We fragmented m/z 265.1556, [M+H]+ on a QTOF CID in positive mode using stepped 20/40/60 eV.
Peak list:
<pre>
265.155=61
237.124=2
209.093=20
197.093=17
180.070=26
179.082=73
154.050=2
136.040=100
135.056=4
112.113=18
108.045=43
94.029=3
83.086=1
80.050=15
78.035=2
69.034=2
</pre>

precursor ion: C14H21N2O3+
formula: C14H20N2O3
rdbe: 6
groups: amide, morpholine
name: 4-(5-cyclopropyl-1,3-oxazole-4-carbonyl)-2-(propan-2-yl)morpholine
smiles: c1(C2CC2)ocnc1C(=O)N1CCOC(C(C)C)C1
